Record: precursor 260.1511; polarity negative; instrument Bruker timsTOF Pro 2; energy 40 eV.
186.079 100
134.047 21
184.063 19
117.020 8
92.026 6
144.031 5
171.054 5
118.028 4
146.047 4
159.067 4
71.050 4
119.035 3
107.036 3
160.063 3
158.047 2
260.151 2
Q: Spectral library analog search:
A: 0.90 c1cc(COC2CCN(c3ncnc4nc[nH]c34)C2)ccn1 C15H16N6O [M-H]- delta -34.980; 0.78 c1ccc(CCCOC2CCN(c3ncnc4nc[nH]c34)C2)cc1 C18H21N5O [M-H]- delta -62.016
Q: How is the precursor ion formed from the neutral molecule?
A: [M-H]-
Q: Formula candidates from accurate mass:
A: C13H27NS2 (-0.4 ppm), C13H19N5O (-2.2 ppm), C12H23NO5 (+2.9 ppm); 8 CHNOPSFCl formulas within 10 ppm
Q: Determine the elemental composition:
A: C13H19N5O
Q: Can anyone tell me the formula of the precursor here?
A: C13H18N5O-
Q: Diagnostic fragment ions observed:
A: 134.047 = deprotonated adenine
Q: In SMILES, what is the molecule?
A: CC(C)COC1CCN(c2ncnc3nc[nH]c23)C1
